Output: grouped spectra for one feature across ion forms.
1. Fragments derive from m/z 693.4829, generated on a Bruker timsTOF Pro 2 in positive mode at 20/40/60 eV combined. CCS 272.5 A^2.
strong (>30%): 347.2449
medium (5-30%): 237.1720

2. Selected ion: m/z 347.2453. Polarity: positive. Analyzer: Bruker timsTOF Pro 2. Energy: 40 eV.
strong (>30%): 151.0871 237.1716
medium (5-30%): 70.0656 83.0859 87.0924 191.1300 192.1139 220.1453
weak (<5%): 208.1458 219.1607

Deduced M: 346.2378 from 693.4829 as [2M+H]+; 346.2380 from 347.2453 as [M+H]+.
Proposed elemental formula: C19H30N4O2
Which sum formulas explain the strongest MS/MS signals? from the [M+H]+ precursor, 237.1716 C12H21N4O+; 220.1453 C12H18N3O+; 191.1300 C10H15N4+; 151.0871 C8H11N2O+; 83.0859 C6H11+
SMILES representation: C(c1cc(C(=O)NC2CCN(C(=O)C3CCCCC3)C2)[nH]n1)C(C)C
